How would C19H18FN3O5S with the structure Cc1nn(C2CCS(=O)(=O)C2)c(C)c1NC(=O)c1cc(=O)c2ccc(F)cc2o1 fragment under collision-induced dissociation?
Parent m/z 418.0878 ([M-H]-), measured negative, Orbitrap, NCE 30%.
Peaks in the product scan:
mass = { 136.0509, 163.0193, 300.0780 };
rel = { 100.0, 63.2, 32.1 };
